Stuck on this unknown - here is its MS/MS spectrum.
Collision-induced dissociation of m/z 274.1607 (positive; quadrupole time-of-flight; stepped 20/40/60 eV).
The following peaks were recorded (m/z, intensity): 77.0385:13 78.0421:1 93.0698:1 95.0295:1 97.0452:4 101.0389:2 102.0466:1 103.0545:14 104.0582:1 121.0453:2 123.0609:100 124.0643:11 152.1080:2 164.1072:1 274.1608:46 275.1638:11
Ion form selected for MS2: [M+H-NH3]+
Formula: C17H23FN2O
Putative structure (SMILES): c1(CN(C)C(=O)C2CC3CC(N)C3C2)ccc(F)cc1C
